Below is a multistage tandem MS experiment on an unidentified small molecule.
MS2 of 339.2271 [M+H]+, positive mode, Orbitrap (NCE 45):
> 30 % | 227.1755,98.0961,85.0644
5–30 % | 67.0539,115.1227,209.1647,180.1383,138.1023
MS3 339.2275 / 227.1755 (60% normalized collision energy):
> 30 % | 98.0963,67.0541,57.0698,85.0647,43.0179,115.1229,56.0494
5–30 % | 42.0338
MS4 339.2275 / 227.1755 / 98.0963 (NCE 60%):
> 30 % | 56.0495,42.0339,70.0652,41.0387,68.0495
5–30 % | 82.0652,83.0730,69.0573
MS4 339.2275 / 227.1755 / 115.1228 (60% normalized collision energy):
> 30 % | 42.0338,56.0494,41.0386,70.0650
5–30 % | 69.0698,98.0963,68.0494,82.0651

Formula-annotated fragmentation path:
C18H31N2O4+, minus C6H8O2 gives C12H23N2O2+, minus C6H11NO2 gives C6H12N+
C18H31N2O4+, minus C6H8O2 gives C12H23N2O2+, minus C6H8O2 gives C6H15N2+
{"formula": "C18H30N2O4", "smiles": "N1(C(=O)C2CCCOC2)CCC(C)(CNC(=O)C2CCCOC2)C1"}
